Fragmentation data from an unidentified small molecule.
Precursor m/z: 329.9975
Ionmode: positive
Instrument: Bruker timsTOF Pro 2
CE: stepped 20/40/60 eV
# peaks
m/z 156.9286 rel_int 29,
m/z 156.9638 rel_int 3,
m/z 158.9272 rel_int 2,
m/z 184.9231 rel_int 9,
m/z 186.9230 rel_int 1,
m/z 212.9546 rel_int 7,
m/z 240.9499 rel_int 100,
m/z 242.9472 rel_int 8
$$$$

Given [M+H]+, one obtains M = 329.9975 - 1.0073 = 328.9902 Da.
The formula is C12H12BrNO5 (+1.0 ppm, RDBE 7).
Major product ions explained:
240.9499 C9H6BrO3+, loss of C3H7NO2
212.9546 C8H6BrO2+, loss of C4H7NO3
184.9231 C6H2BrO2+, loss of C6H11NO3
156.9286 C5H2BrO+, loss of C7H11NO4
Assign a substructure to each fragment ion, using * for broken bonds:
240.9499 *C(=O)c1cc(Br)c2c(c1)OCCO2
212.9546 *c1cc(Br)c2c(c1)OCCO2
Structure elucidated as CC(NC(=O)c1cc(Br)c2c(c1)OCCO2)C(=O)O; its formula is C12H12BrNO5.
